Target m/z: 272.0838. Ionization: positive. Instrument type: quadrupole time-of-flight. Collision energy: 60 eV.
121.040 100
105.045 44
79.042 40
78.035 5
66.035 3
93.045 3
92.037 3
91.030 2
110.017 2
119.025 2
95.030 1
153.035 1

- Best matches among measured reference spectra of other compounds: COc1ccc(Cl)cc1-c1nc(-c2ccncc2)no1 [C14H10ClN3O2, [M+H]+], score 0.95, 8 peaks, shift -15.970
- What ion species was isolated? [M+H]+
- Molecular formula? C14H10FN3O2
- Can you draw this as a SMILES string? COc1ccc(-c2nc(-c3ccncc3)no2)c(F)c1
